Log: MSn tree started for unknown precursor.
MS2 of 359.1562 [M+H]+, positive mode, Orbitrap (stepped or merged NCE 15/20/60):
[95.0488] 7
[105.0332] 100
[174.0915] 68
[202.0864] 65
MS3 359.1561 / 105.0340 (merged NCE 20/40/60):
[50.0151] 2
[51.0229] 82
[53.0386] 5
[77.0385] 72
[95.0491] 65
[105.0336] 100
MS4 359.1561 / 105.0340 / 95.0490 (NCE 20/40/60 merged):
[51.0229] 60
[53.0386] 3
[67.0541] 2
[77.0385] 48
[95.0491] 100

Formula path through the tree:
C20H21F2N2O2+, minus C13H16F2N2O gives C7H5O+
{"formula": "C20H20F2N2O2", "smiles": "O=C(NCCc1c(F)cccc1F)C1CCCN1C(=O)c1ccccc1"}
